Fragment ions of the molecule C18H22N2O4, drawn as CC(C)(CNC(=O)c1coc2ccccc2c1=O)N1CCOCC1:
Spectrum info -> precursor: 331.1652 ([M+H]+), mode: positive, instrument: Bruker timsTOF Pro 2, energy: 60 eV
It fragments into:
128.108	100	C7H14NO+
84.081	27	C5H10N+
121.029	7
107.049	3	C7H7O+
